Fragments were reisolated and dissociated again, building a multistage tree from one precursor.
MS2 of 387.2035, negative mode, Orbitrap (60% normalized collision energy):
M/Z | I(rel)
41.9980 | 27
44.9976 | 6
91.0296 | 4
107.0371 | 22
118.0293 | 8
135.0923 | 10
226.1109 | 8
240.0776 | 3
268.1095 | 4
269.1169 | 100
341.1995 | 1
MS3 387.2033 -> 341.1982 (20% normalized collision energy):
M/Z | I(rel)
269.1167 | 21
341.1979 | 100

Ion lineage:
C20H27N4O4- -(CH2O2)-> C19H25N4O2-
{"adduct": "[M+HCOO]-", "formula": "C19H26N4O2", "smiles": "CN(C)CCOc1ccc(NC(=O)c2n[nH]c3c2CCCCC3)cc1"}
